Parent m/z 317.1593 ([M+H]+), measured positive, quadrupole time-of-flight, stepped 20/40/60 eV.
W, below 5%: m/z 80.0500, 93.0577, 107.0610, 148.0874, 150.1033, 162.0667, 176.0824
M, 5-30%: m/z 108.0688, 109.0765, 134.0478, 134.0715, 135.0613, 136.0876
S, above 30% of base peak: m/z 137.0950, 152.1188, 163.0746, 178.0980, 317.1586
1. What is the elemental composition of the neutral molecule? C14H19F3N4O
2. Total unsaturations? 6
3. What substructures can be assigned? aniline nitrogen; urea; pyridine; trifluoromethyl
4. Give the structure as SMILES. Cc1ccc(NC(=O)NCC2CC2C(F)(F)F)c(N(C)C)n1
